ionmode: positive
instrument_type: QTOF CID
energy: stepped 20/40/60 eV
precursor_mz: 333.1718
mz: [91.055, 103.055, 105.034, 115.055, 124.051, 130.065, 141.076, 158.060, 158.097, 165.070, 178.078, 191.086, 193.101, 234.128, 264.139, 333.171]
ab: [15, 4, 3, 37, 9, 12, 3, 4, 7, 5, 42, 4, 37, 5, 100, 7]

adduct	[M+H]+
formula	C20H20N4O
fragments	264.139 C18H18NO+; 178.078 C14H10+; 115.055 C9H7+
groups	amide; benzene ring
name	1-[(1R)-1-phenyl-1,2,3,4-tetrahydroisoquinolin-2-yl]-3-(1H-1,2,3-triazol-1-yl)propan-1-one
smiles	O=C(CCn1ccnn1)N1CCc2ccccc2C1c1ccccc1
